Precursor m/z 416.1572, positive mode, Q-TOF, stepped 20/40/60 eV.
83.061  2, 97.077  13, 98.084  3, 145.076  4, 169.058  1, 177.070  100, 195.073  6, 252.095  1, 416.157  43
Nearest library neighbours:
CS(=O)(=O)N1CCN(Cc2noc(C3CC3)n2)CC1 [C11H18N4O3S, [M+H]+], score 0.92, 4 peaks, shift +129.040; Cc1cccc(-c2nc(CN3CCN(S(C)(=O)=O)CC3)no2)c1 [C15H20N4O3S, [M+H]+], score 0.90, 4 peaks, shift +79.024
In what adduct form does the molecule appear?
[M+H]+
From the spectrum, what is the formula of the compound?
C17H23F2N5O3S
How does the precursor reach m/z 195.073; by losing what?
C7H15N3O3S
What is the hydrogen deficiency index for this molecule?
8
Substructures:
amide; tertiary amine; sulfonamide; benzene ring; piperazine; imidazole
In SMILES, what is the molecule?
CC(NC(=O)CN1CCN(S(C)(=O)=O)CC1)c1nc2ccccc2n1C(F)F
